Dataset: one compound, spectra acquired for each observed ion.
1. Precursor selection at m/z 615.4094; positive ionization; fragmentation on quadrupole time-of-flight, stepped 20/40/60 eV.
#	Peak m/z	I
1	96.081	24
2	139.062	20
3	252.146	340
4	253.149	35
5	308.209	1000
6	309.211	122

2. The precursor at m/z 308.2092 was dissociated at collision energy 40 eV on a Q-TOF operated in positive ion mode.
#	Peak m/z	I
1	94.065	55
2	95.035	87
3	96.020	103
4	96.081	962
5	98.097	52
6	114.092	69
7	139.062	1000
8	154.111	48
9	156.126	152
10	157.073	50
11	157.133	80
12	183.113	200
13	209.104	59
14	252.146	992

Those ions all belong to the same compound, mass 307.2011 from 615.4094 as [2M+H]+; 307.2019 from 308.2092 as [M+H]+.
Which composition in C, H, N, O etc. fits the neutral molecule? C15H25N5O2
Fragment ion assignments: from the [M+H]+ precursor, 252.146 C11H18N5O2+, 183.113 C9H15N2O2+, 139.062 C5H7N4O+, 96.081 C6H10N+, 96.020 C3H2N3O+
Tentative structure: CN1CCC2OCCN(C(=O)c3ncn(C(C)(C)C)n3)C2C1
